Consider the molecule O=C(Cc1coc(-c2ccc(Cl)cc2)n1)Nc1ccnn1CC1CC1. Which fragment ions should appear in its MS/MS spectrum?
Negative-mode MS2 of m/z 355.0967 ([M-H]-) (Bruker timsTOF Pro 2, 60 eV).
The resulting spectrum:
82.0412 / 1000 "C3H4N3-"
190.0078 / 229
111.0004 / 221 "C6H4Cl-"
65.0147 / 122 "C3HN2-"
120.0195 / 108 "C5H2N3O-"
108.0194 / 103 "C4H2N3O-"
172.0887 / 71
134.0336 / 69 "C6H4N3O-"
108.0222 / 68
92.0268 / 63
81.0317 / 59
105.0344 / 51
217.9962 / 39
178.0021 / 38
156.0453 / 37 "C10H6NO-"
195.0176 / 36
121.0305 / 33
118.0395 / 28 "C6H4N3-"
94.0395 / 27 "C4H4N3-"
121.0275 / 27
